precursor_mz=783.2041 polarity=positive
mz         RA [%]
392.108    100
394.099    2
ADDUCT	[2M+H]+
FORMULA	C21H17N3O3S
INSTRUMENT	Bruker timsTOF Pro 2
COLLISION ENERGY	60 eV
CCS	263.4
